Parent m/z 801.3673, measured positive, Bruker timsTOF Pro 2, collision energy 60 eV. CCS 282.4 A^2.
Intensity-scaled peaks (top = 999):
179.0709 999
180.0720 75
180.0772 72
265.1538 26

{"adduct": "[2M+H]+", "neutral_mass": "400.1798", "formula": "C22H25FN2O4", "smiles": "COc1cc(C(=O)N2CCN(C(=O)Cc3ccc(F)cc3)CC2)cc(OC)c1C", "name": "1-[4-(3,5-dimethoxy-4-methylbenzoyl)piperazin-1-yl]-2-(4-fluorophenyl)ethan-1-one"}
